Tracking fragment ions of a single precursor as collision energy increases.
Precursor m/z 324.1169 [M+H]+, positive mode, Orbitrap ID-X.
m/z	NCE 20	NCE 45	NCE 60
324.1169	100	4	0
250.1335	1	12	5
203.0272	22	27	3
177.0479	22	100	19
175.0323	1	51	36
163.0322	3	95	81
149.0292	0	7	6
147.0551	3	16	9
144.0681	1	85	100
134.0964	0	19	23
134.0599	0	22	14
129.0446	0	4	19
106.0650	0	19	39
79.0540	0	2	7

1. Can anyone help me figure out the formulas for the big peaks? 203.0272 C10H7N2OS+; 177.0479 C9H9N2S+; 175.0323 C9H7N2S+; 163.0322 C8H7N2S+; 134.0964 C9H12N+; 134.0599 C8H8NO+; 129.0446 C8H5N2+; 106.0650 C7H8N+
2. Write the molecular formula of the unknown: C18H17N3OS
3. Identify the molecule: N-(4-ethylphenyl)-2-(quinazolin-4-ylsulfanyl)acetamide
4. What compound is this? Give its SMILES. CCc1ccc(NC(=O)CSc2ncnc3ccccc23)cc1
